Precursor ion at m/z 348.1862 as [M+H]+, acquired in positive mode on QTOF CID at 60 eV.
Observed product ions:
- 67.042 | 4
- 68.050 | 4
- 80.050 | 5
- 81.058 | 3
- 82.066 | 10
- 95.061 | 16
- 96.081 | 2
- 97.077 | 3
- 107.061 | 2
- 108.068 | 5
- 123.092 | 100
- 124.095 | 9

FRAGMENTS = 123.092 C7H11N2+; 108.068 C6H8N2+; 97.077 C5H9N2+; 95.061 C5H7N2+; 82.066 C5H8N+; 80.050 C5H6N+; 68.050 C4H6N+; 67.042 C4H5N+
FORMULA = C17H25N5OS
RDBE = 8
SMILES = CCc1nn(C)cc1CN1CCC(NC(C)=O)(c2nc(C)cs2)C1
